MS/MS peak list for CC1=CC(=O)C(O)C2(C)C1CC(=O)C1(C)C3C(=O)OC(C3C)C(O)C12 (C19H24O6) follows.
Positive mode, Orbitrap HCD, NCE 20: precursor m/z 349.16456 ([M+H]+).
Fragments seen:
331.15366 100 C19H23O5+
303.15918 70 C18H23O4+
349.16489 62 C19H25O6+
285.14850 36 C18H21O3+
313.14490 23 C19H21O4+
301.14401 17 C18H21O4+
257.15396 17 C17H21O2+
191.10643 15 C12H15O2+
